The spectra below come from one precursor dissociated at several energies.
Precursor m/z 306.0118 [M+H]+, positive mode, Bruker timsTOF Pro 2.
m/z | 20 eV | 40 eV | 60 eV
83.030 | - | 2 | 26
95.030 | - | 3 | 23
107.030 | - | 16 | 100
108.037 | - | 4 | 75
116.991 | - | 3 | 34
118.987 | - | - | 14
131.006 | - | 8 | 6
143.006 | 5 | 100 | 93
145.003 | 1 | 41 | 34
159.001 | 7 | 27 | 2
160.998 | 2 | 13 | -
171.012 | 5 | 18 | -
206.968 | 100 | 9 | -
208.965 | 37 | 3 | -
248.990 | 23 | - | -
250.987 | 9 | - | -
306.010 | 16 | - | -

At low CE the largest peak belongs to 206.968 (C7H5ClFO2S+); by high CE, 107.030 (C7H4F+) is largest.
Q: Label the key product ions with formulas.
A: 206.968 C7H5ClFO2S+, 143.006 C7H5ClF+, 108.037 C7H5F+, 107.030 C7H4F+, 95.030 C6H4F+
Q: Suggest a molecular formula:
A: C10H9ClFN3O3S
Q: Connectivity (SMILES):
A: Cc1cc(S(=O)(=O)Nc2nonc2C)c(Cl)cc1F
